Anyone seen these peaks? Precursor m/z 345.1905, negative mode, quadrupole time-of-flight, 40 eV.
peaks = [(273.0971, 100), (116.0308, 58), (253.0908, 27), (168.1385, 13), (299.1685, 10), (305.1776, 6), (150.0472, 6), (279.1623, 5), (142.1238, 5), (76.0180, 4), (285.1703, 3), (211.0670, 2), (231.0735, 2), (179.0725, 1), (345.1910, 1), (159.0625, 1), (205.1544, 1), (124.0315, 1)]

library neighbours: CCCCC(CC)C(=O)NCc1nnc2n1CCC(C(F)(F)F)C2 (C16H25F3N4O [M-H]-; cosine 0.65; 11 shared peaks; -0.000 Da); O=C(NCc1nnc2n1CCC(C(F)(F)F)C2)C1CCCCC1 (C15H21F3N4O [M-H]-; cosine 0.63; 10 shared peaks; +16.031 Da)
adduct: [M-H]-
formula: C16H25F3N4O
groups: amide; trifluoromethyl
smiles: CCCC(CCC)C(=O)NCc1nnc2n1CCC(C(F)(F)F)C2
